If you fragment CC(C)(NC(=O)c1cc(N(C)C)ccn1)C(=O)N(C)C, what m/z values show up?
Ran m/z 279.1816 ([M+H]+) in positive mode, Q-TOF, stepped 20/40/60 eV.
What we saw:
major (30-100%):
121.076 [C7H9N2+], 206.129 [C11H16N3O+]
moderate (5-30%):
79.042 [C5H5N+], 106.052 [C6H6N2+], 149.071 [C8H9N2O+], 234.125 [C12H16N3O2+]
minor (0-5%):
67.054, 81.057 [C5H7N+], 93.058, 94.066 [C6H8N+], 95.062 [C5H7N2+], 165.101 [C9H13N2O+]
CCS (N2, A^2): 167.4
